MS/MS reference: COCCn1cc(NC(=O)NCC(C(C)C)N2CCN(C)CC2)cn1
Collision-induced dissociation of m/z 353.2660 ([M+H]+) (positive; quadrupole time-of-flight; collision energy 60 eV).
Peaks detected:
>30% at m/z 109.0406, 136.0512, 168.0773.
5-30% at m/z 70.0655, 81.0451, 101.1082, 108.0567, 110.0355.
